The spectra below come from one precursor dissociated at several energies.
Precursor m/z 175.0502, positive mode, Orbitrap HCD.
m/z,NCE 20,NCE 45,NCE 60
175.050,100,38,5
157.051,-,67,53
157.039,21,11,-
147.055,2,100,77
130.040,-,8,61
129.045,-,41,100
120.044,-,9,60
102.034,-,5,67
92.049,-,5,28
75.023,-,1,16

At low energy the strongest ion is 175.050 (C9H7N2O2+), but at high energy 129.045 (C8H5N2+) outgrows it.
1. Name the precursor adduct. [M+H]+
2. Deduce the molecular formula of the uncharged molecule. C9H6N2O2
3. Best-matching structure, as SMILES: O=C(O)c1cccc2nccnc12
4. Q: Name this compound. quinoxaline-5-carboxylic acid
